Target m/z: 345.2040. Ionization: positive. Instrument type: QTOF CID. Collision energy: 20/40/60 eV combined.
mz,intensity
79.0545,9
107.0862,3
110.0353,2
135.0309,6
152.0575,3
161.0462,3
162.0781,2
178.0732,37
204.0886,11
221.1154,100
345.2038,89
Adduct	[M+H]+
Neutral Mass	344.1961
Precursor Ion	C17H25N6O2+
Fragments	221.1154 C9H13N6O+; 204.0886 C9H10N5O+; 178.0732 C7H8N5O+
Formula	C17H24N6O2
Rdbe	9
Groups	amide; aniline nitrogen; piperazine; pyrazole; pyrimidine
Smiles	O=C(CCC1CCCC1)N1CCN(c2nc(=O)c3cn[nH]c3[nH]2)CC1
